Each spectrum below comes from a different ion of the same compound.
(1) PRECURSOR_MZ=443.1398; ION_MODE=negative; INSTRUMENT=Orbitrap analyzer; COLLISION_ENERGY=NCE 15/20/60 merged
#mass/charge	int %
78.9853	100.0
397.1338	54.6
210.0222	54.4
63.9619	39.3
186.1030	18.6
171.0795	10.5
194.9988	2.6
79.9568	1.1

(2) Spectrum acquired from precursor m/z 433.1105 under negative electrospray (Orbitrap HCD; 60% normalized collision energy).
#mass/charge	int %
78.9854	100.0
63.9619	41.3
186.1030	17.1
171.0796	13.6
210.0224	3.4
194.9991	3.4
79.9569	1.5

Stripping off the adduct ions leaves 398.1416 from 443.1398 as [M+HCOO]-, 398.1411 from 433.1105 as [M+Cl]-.
Formula: C20H22N4O3S. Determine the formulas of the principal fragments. from the [M+HCOO]- precursor, 397.1338 C20H21N4O3S-; 210.0222 C9H8NO3S-; 186.1030 C11H12N3-; 78.9853 CH3O2S-; 63.9619 O2S-. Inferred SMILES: Cc1nn(C)c(NC(=O)Nc2ccc(CS(C)(=O)=O)cc2)c1-c1ccccc1.
